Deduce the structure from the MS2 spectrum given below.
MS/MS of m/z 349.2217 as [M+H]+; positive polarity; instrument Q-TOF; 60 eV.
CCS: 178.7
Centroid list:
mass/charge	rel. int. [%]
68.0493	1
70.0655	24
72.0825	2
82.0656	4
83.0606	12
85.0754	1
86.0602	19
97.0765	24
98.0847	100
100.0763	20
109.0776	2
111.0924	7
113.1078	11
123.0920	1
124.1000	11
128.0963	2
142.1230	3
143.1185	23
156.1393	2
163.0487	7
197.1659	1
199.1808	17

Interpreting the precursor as [M+H]+ gives M = 349.2217 - 1.0073, i.e. 348.2144 Da.
The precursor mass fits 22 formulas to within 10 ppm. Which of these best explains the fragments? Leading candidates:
C16H27F3N4O +2.1 ppm, 98%
C14H24N10O +2.8 ppm, 98%
C13H28N6O5 +6.6 ppm, 98%
Fragment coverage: C16H27F3N4O equals C14H24N10O. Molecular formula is C16H27F3N4O (+2.1 ppm, RDBE 4).
MS2 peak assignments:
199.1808 C11H23N2O+, loss of C5H5F3N2
143.1185 C7H15N2O+, loss of C9H13F3N2
100.0763 C5H10NO+, loss of C11H18F3N3
98.0847 C5H10N2+, loss of C11H18F3N2O
97.0765 C5H9N2+, loss of C11H19F3N2O
86.0602 C4H8NO+, loss of C12H20F3N3
70.0655 C4H8N+, loss of C12H20F3N3O
Bond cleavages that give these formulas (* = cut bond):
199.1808 *CN1CCN(CC(O)C(C)(C)C)CC1
143.1185 *CN1CCN(CC(*)O)CC1
Identified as FC(F)(F)Cn1ccnc1CN1CCN(CC(O)C(C)(C)C)CC1 (molecular formula C16H27F3N4O).
Some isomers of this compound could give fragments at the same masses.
